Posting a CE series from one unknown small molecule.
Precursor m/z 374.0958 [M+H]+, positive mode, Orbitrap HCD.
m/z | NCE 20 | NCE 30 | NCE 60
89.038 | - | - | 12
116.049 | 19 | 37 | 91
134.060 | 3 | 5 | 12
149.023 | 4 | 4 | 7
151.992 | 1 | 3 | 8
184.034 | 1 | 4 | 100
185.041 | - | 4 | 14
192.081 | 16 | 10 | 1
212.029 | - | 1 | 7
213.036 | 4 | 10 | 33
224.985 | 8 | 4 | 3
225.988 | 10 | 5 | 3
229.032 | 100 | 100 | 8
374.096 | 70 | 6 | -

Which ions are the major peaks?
229.032 C13H9O2S+, 192.081 C14H10N+, 116.049 C8H6N+, 89.038 C7H5+
Molecular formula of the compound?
C21H15N3O2S
Suggested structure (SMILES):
N#Cc1ccccc1CN1N=C(c2ccccc2)c2ccccc2S1(=O)=O
